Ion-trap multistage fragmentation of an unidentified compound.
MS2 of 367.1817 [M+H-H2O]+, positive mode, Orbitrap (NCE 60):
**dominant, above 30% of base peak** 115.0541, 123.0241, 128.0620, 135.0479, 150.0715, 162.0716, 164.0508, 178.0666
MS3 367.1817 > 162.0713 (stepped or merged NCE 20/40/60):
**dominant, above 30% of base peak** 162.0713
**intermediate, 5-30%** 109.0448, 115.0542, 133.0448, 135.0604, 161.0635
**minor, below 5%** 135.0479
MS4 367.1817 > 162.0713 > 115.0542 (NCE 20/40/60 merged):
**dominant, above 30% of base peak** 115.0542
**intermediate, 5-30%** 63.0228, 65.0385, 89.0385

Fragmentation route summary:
C22H24FN2O2+ -(C12H15NO2)-> C10H9FN+ -(CH2FN)-> C9H7+
Question: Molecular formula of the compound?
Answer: C22H25FN2O3
Question: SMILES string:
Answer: O=C(NCC1(C(O)c2ccccc2)CC1)c1cc(F)ccc1N1CCOCC1
